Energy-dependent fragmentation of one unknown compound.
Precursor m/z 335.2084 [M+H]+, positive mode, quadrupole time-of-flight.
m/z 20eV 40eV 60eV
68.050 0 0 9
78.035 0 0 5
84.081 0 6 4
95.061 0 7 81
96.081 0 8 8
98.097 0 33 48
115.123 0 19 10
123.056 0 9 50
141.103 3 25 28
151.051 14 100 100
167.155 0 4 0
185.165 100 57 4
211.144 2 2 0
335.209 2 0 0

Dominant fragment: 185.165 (C10H21N2O+) at low energy, 151.051 (C7H7N2O2+) at high energy.
- MolecularFormula: C17H26N4O3
- Structure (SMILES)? CC(C)C(=O)NCC1CCCN(C(=O)Nc2cccn(C)c2=O)C1
